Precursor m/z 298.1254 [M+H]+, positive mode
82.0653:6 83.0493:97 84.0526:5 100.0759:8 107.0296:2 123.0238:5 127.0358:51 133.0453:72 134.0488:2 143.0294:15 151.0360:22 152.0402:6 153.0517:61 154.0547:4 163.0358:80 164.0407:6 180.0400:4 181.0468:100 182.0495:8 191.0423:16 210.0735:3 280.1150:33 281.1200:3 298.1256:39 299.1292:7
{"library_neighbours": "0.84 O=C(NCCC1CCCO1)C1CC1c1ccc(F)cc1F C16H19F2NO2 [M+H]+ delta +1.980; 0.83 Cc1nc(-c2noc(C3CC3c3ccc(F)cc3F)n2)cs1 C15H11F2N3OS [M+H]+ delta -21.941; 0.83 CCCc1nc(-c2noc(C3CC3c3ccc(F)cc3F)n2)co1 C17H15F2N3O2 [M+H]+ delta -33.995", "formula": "C15H17F2NO3", "rdbe": "7", "smiles": "O=C(NCC1(O)CCOC1)C1CC1c1ccc(F)c(F)c1", "instrument": "Bruker timsTOF Pro 2", "collision_energy": "stepped 20/40/60 eV", "ccs": "171.6"}
